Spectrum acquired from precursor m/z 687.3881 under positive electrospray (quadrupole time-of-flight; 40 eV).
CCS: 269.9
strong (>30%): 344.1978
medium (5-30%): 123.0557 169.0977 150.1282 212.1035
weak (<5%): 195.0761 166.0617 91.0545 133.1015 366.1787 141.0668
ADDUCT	[2M+H]+
FORMULA	C19H25N3O3
GROUPS	ester; urea; benzene ring
SMILES	CCOC(=O)c1cc(NC(=O)NC(C)CCc2ccccc2)cn1C
